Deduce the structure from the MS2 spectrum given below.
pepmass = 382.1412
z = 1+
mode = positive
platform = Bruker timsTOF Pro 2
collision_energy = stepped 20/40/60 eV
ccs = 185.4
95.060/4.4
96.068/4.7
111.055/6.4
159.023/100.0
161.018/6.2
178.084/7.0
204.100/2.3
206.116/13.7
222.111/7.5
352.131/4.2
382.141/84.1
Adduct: [M+H]+
Formula: C15H22F3N3O3S
Smiles: Cc1nn(C)cc1S(=O)(=O)N1CCC(C(F)(F)F)C2(CCOCC2)C1
